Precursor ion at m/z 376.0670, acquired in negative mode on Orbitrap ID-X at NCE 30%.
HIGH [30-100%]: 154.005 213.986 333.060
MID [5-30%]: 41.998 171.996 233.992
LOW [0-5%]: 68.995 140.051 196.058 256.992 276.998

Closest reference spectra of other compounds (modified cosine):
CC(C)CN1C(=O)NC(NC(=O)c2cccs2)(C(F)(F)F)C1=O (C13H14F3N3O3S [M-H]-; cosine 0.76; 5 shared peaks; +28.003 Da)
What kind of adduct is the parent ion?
[M-H]-
Formula:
C15H15ClF3N3O3
Which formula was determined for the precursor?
C15H14ClF3N3O3-
Fragment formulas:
41.998 CNO-
Which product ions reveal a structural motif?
41.998 = cyanate
Functional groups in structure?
amide; imide; urea; benzene ring; trifluoromethyl; aryl chloride
Enter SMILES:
CCCCN1C(=O)NC(NC(=O)c2cccc(Cl)c2)(C(F)(F)F)C1=O
